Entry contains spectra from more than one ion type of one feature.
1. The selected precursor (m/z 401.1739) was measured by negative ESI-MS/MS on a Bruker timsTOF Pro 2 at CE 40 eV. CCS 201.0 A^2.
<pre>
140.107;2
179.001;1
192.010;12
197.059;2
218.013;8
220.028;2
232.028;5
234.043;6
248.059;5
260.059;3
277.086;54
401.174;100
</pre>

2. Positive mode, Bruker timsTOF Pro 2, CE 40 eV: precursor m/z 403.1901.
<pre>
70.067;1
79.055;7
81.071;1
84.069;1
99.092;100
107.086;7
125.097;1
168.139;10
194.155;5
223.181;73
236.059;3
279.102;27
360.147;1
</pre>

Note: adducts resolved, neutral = 402.1812 from 401.1739 as [M-H]-; 402.1828 from 403.1901 as [M+H]+.
- State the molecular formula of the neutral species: C21H27ClN4O2
- Give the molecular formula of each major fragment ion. from the [M+H]+ precursor, 279.102 C13H16ClN4O+; 223.181 C13H23N2O+; 168.139 C10H18NO+; 99.092 C5H11N2+; 79.055 C6H7+
- What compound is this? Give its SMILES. O=C(CCC1CCCC1)N1CCN(Cc2nc3ccc(Cl)cc3c(=O)[nH]2)CC1
